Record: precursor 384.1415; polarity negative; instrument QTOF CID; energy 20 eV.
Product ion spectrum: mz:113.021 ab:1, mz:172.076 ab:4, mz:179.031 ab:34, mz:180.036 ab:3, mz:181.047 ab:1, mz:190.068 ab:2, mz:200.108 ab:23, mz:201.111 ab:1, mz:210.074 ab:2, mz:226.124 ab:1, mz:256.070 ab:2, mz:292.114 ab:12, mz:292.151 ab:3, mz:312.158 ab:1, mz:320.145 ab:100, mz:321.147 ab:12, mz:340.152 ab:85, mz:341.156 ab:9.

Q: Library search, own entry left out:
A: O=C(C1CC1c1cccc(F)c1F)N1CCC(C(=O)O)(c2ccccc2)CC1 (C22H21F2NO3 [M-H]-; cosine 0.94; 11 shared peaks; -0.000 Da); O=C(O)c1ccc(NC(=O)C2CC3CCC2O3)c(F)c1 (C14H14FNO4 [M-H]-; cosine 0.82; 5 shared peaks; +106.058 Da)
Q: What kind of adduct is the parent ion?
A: [M-H]-
Q: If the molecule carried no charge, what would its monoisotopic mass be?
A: 385.1489
Q: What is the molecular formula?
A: C22H21F2NO3
Q: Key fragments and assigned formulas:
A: 340.152 C21H20F2NO-; 320.145 C21H19FNO-; 179.031 C10H5F2O-
Q: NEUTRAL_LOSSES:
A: CO2 (carbon dioxide) to 340.152
Q: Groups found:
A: carboxylic acid, amide, benzene ring, piperidine, aryl fluoride
Q: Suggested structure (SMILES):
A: O=C(C1CC1c1cc(F)ccc1F)N1CCC(C(=O)O)(c2ccccc2)CC1
